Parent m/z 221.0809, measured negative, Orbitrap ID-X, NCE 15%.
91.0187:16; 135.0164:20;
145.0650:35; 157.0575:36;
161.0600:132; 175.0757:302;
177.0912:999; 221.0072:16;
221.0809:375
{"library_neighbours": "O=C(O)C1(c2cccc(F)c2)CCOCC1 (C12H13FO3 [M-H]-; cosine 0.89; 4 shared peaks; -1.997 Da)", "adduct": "[M-H]-", "formula": "C12H14O4", "smiles": "O=C(O)C1(c2ccc(O)cc2)CCOCC1", "name": "4-(4-hydroxyphenyl)oxane-4-carboxylic acid"}
